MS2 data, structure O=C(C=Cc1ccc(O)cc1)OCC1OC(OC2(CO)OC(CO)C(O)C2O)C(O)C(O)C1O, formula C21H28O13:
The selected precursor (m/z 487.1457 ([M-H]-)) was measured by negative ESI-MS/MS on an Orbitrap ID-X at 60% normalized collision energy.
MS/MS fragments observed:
strong (>30%): 119.0501 [C8H7O-] 145.0294 [C9H5O2-]
medium (5-30%): 59.0135 [C2H3O2-] 71.0135 [C3H3O2-] 117.0344 [C8H5O-] 161.0607 [C10H9O2-] 163.0400 [C9H7O3-]
weak (<5%): 89.0242 [C3H5O3-] 101.0242 [C4H5O3-] 133.0658 [C9H9O-] 205.0504 [C11H9O4-]
